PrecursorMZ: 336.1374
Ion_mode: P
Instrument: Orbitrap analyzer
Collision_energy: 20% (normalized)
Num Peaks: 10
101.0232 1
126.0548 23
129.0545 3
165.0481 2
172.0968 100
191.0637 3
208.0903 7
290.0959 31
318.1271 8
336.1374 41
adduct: [M+H]+
neutral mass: 335.1304
precursor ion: C16H22N3O3S+
fragments: 318.1271 C16H20N3O2S+; 290.0959 C14H16N3O2S+; 208.0903 C10H14N3S+; 191.0637 C10H11N2S+; 172.0968 C8H14NO3+; 126.0548 C6H8NO2+
neutral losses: H2O (water) to 318.1271, C2H6O (ethanol) to 290.0959
formula: C16H21N3O3S
rdbe: 8
groups: ester, amide, thiophene, pyrazole
smiles: CCOC(=O)CCC(=O)NCCn1nc(-c2cccs2)cc1C
